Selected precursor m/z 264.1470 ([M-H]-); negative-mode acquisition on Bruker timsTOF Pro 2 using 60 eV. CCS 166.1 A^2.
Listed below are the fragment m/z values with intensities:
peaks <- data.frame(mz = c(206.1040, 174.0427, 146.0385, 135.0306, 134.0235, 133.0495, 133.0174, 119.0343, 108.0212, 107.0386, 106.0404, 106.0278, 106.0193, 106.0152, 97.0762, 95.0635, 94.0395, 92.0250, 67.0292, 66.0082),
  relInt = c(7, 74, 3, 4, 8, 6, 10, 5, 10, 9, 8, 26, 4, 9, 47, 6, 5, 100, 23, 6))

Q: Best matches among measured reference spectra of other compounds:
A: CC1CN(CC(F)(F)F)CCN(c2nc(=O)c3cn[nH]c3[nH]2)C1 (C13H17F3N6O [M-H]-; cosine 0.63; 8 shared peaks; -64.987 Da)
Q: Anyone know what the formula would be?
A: C12H19N5O2
Q: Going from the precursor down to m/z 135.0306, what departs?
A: C7H15NO
Q: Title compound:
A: 6-[(2-methoxyethyl)(2-methylpropyl)amino]-1H,4H,7H-pyrazolo[3,4-d]pyrimidin-4-one
Q: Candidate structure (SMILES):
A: COCCN(CC(C)C)c1nc(=O)c2cn[nH]c2[nH]1
